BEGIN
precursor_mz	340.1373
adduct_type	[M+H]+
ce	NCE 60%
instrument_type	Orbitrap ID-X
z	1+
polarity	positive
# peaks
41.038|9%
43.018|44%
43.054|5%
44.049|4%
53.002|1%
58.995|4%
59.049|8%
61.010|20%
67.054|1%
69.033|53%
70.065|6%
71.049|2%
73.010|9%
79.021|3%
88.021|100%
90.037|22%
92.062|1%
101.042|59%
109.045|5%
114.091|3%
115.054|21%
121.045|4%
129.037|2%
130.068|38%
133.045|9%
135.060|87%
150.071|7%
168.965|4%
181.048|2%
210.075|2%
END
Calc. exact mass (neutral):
339.1304
Determine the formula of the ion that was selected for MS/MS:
C17H23FNO3S+
Which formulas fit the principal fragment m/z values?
135.060 C9H8F+; 101.042 C5H9S+; 88.021 C3H6NS+; 69.033 C4H5O+; 43.018 C2H3O+
Fragment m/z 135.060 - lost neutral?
C8H15NO3S
Molecular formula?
C17H22FNO3S
What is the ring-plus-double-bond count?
7
Which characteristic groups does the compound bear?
ester; amide; thioether; benzene ring; aryl fluoride
What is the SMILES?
CC(=O)OC(C)(C)C(=O)N1CCSC(c2ccccc2F)CC1
